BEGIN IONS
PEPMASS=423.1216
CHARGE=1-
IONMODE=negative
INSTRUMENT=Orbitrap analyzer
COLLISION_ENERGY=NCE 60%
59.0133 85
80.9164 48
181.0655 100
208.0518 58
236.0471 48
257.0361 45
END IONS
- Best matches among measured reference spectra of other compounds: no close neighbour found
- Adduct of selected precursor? [M-H]-
- Assigned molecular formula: C21H25ClO7
- SMILES: CCOc1ccc(Cc2cc(C3(O)OC(CO)C(O)C(O)C3O)ccc2Cl)cc1
- State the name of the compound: Dapagliflozin impurity
